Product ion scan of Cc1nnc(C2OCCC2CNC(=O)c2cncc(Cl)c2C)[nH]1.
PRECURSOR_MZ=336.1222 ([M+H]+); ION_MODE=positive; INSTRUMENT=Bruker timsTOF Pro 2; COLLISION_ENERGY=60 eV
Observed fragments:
78.034 -> 19; 90.034 -> 31; 91.042 -> 15; 99.000 -> 35; 126.011 -> 100; 136.088 -> 46;
154.006 -> 24
CCS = 179.7
